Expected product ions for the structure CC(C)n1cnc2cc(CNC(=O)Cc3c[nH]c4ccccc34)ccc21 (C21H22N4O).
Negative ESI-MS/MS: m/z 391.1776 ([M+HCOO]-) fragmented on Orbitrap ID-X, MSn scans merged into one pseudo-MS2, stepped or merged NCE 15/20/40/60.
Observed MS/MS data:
41.9983;2 "CNO-"
44.9978;17
117.0459;3 "C7H5N2-"
128.0507;3 "C9H6N-"
130.0663;14 "C9H8N-"
146.0612;2
173.0722;2 "C10H9N2O-"
303.1256;4 "C18H15N4O-"
345.1717;100 "C21H21N4O-"
